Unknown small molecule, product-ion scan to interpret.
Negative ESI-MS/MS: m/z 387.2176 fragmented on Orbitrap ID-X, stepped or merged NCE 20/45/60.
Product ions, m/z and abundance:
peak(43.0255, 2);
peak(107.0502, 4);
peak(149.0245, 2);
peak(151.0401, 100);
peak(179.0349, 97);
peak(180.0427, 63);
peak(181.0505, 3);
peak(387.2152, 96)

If [M-H]- is correct, the neutral compound is 387.2176 + 1.0073 = 388.2249 Da.
28 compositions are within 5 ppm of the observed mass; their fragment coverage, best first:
C23H32O5 -0.3 ppm, 99%
C17H33N4O4P +2.4 ppm, 99%
C16H29FN6O4 +3.7 ppm, 99%
Result: C23H32O5 (-0.3 ppm, RDBE 8). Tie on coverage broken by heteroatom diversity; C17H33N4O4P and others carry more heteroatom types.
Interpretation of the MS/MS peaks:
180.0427 C9H8O4-, loss of C14H23O
179.0349 C9H7O4-, loss of C14H24O
151.0401 C8H7O3-, loss of C15H24O2
107.0502 C7H7O-, loss of C16H24O4
Into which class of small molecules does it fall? Organic oxygen compounds > Organooxygen compounds > Carbonyl compounds
Structure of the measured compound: Myrothecisin D, C23H32O5, C12CCC(C)C(C)(Cc3c(O)cc(CO)c(C=O)c3O)C1=CCC(O)C2(C)C.
